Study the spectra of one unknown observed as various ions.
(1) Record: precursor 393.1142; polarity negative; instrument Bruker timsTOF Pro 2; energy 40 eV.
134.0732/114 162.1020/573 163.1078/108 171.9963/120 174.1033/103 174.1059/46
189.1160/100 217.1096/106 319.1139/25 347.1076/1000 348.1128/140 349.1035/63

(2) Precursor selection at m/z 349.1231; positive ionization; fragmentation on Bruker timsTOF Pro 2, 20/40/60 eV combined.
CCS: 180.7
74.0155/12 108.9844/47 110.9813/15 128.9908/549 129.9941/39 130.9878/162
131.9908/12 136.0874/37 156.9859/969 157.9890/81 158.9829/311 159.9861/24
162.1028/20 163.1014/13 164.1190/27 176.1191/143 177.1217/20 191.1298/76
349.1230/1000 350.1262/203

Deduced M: 348.1160 from 393.1142 as [M+HCOO]-, 348.1158 from 349.1231 as [M+H]+.
- Formula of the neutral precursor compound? C17H18ClFN4O
- Note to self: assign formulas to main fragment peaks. from the [M+HCOO]- precursor, 347.1076 C17H17ClFN4O-; 217.1096 C11H13N4O-; 174.1033 C10H12N3-; 162.1020 C9H12N3-
- Translate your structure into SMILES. O=C(c1cc(F)cc(Cl)c1)N1CCCC(c2n[nH]c(C3CC3)n2)C1
